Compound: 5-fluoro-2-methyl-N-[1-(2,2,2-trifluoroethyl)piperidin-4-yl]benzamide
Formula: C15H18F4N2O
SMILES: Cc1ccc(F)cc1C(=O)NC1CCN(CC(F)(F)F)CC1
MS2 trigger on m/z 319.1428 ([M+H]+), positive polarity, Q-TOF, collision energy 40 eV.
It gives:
s (above 30% of base peak): 137.0402; 109.0453 | m (5-30%): 112.0380; 166.0845 | w (below 5%): 83.0288; 220.1142
